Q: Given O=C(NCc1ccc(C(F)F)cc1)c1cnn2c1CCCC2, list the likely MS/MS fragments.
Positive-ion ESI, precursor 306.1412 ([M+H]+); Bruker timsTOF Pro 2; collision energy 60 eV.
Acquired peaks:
m/z:65.0388 i:2 | m/z:75.0229 i:2 annotation:C6H3+ | m/z:77.0386 i:3 annotation:C6H5+ | m/z:81.0447 i:20 annotation:C4H5N2+ | m/z:91.0543 i:100 annotation:C7H7+ | m/z:94.0654 i:3 | m/z:101.0387 i:15 annotation:C8H5+ | m/z:121.0422 i:12 | m/z:121.0760 i:2 annotation:C7H9N2+ | m/z:123.0915 i:5 annotation:C7H11N2+ | m/z:141.0517 i:38 annotation:C8H7F2+ | m/z:149.0716 i:19 annotation:C8H9N2O+
Collision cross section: 179.7
